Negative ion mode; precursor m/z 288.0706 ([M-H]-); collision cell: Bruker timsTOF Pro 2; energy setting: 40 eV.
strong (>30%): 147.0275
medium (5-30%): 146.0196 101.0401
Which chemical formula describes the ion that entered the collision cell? C15H14NO3S-
Neutral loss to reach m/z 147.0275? C6H7NO3
What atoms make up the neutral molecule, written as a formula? C15H15NO3S
Anyone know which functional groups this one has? carboxylic acid; amide; benzene ring; pyrrolidine; thiophene
SMILES: Cc1c(C(=O)N2CCCC2C(=O)O)sc2ccccc12
